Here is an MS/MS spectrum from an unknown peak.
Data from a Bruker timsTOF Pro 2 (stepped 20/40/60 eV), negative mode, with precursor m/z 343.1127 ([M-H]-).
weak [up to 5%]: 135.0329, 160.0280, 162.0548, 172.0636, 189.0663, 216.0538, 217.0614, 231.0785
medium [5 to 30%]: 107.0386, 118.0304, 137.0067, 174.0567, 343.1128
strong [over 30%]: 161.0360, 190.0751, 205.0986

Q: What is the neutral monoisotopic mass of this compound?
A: 344.1195
Q: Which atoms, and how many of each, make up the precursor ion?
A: C18H19N2O3S-
Q: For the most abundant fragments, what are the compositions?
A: 231.0785 C12H11N2O3-; 216.0538 C11H8N2O3-; 205.0986 C11H13N2O2-; 190.0751 C10H10N2O2-; 174.0567 C10H8NO2-; 161.0360 C8H5N2O2-; 137.0067 C7H5OS-; 118.0304 C7H4NO-
Q: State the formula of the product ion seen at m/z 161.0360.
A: C8H5N2O2-
Q: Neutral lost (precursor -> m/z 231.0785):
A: C6H8S
Q: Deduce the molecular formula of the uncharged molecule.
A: C18H20N2O3S
Q: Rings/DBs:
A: 10
Q: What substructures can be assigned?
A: amide; methoxy; benzene ring; thiophene
Q: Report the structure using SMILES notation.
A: COc1ccc(NC(=O)Cc2ccc(C)s2)c(C(=O)NC2CC2)c1
